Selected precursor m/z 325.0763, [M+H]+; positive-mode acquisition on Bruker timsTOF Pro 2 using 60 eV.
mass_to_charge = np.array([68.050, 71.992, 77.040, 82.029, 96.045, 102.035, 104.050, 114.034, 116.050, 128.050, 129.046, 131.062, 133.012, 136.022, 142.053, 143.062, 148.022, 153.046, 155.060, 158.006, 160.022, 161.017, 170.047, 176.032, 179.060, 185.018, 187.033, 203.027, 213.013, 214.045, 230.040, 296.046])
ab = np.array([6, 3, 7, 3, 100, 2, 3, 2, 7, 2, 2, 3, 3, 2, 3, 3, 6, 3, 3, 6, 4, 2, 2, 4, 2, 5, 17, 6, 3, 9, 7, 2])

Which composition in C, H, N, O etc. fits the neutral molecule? C16H12N4O2S. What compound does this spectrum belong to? 6-[(3-methyl-1,2-oxazol-5-yl)methyl]-3-phenyl-6H,7H-[1,2]thiazolo[4,5-d]pyrimidin-7-one. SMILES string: c1(-c2nsc3c(=O)n(Cc4cc(C)no4)cnc23)ccccc1.
